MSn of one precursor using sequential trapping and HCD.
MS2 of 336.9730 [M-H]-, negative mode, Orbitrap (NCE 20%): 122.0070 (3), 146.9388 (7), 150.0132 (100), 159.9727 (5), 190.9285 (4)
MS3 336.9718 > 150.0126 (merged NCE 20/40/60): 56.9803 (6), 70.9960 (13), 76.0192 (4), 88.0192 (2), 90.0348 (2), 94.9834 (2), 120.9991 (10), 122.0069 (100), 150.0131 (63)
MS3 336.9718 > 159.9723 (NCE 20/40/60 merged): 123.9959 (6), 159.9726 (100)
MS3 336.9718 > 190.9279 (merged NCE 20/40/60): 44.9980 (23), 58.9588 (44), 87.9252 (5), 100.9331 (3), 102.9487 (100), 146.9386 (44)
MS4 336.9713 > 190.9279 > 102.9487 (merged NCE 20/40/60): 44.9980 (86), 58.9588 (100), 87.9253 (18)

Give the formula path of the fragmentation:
C13H7Cl2N4OS- -(C7H3Cl2NO)-> C6H4N3S-
C13H7Cl2N4OS- -(C7H3N3OS)-> C6H4Cl2N-
FORMULA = C13H8Cl2N4OS
NAME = BTdCPU
SMILES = c1(Cl)cc(NC(=O)Nc2ccc3nnsc3c2)ccc1Cl
